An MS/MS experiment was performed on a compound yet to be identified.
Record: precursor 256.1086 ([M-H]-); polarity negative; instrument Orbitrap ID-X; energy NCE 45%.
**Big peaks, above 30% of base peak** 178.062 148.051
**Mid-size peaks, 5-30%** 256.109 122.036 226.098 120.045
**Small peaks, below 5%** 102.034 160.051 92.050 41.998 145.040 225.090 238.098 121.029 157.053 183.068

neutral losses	C6H6 (benzene) to 178.062
formula	C14H15N3O2
smiles	O=C(Nc1cc(C2CCCO2)n[nH]1)c1ccccc1
